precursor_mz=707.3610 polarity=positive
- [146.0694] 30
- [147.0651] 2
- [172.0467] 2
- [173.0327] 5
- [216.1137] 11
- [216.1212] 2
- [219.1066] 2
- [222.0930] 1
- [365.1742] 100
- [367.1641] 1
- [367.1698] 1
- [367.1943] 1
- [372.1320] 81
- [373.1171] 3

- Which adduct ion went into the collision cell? [2M+Na]+
- Which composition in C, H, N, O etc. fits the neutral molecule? C19H23FN4O
- In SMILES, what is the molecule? Cc1nccc(CNC(=O)NC(c2ccccc2F)C2CCCC2)n1
- Name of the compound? 1-[cyclopentyl(2-fluorophenyl)methyl]-3-[(2-methylpyrimidin-4-yl)methyl]urea
- Instrument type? Bruker timsTOF Pro 2
- Which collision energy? 60 eV
- CCS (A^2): 264.8
